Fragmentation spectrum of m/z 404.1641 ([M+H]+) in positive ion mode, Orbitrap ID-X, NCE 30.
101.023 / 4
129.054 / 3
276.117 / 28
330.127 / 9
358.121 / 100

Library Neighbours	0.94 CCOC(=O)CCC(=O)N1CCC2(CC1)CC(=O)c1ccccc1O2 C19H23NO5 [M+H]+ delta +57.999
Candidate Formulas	C20H25N3O4S (+0.6 ppm), C12H29N5O6S2 (+2.2 ppm), C17H24ClF2N5O2 (-4.6 ppm); 61 CHNOPSFCl formulas within 5 ppm
Formula	C20H25N3O4S
Fragments	358.121 C18H20N3O3S+, 330.127 C17H20N3O2S+, 276.117 C14H18N3OS+, 101.023 C4H5O3+
Smiles	CCOC(=O)CCC(=O)N1CCC(c2nnc(-c3ccccc3OC)s2)CC1
